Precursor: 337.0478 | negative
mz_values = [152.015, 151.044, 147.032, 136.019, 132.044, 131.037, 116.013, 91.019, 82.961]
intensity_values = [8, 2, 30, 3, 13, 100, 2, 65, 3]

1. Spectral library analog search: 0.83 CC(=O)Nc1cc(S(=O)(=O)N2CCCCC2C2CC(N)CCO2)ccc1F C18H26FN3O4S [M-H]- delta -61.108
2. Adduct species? [M-H]-
3. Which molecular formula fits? C12H13F3N2O4S
4. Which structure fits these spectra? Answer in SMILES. CC(=O)Nc1ccc(S(=O)(=O)N2CC(OC(F)F)C2)cc1F
5. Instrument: Bruker timsTOF Pro 2
6. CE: 60 eV
7. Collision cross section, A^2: 167.2
